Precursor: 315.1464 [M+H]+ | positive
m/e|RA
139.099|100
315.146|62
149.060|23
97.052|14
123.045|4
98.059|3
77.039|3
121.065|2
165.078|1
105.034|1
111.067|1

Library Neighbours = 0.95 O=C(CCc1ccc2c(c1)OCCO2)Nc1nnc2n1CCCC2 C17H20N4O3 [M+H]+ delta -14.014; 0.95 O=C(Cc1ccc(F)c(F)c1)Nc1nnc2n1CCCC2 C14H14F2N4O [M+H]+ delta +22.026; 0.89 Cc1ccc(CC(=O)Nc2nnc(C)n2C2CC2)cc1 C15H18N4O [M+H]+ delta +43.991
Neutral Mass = 314.1379
Formula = C16H18N4O3
Fragments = 149.060 C9H9O2+; 139.099 C6H11N4+; 123.045 C7H7O2+; 97.052 C3H5N4+; 77.039 C6H5+
Diagnostic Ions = 77.039 = phenyl
Smiles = C1CCn2c(nnc2NC(=O)Cc2ccc3c(c2)OCCO3)C1
Instrument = Bruker timsTOF Pro 2
Collision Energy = stepped 20/40/60 eV
